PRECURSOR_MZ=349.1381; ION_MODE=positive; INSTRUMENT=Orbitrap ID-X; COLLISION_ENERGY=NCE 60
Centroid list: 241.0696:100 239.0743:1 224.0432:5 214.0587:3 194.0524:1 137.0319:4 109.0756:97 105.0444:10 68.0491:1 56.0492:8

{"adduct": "[M+H]+", "neutral_mass": "348.1310", "precursor_ion": "C16H16F3N6+", "fragments": "241.0696 C10H8F3N4+; 109.0756 C6H9N2+; 105.0444 C6H5N2+", "formula": "C16H15F3N6", "groups": "aniline nitrogen, pyridine, pyrazole, pyrimidine, trifluoromethyl", "smiles": "n1cccc(-c2nc(NCc3cnn(C)c3C)cc(C(F)(F)F)n2)c1"}
